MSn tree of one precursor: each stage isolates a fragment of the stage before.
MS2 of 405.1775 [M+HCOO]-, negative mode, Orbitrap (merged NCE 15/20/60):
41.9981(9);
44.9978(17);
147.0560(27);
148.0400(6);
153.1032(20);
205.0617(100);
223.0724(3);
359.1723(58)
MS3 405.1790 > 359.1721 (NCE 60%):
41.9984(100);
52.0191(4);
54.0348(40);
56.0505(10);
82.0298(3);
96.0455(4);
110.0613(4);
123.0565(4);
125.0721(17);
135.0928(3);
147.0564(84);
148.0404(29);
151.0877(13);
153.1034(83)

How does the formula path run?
C19H25N4O6- -(CH2O2)-> C18H23N4O4-
Candidate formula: C18H24N4O4
Best-matching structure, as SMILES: NC(=O)COc1cccc(CNC(=O)N2CCCC2C(=O)NC2CC2)c1
